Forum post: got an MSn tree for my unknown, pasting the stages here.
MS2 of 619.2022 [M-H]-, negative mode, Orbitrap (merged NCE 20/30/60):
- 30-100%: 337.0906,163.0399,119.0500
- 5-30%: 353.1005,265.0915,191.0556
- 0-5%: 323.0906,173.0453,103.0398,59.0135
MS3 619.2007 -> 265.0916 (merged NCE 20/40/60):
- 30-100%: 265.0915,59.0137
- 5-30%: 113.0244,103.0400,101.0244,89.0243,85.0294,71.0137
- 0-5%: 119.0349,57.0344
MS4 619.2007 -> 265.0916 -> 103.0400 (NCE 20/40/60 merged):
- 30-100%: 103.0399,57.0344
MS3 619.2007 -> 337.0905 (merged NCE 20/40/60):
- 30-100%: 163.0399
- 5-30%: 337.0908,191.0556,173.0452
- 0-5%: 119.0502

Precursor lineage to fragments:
C30H35O14- -(C20H18O6)-> C10H17O8- -(C6H10O5)-> C4H7O3-
C30H35O14- -(C14H18O6)-> C16H17O8-
Formula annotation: C30H36O14. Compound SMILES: OC1C(COC(=O)C=Cc2cc(OC)c3c(c2)C(CO)C(c2ccc(O)c(OC)c2)O3)OC(OC(C)(C)C(=O)O)C(O)C1O.
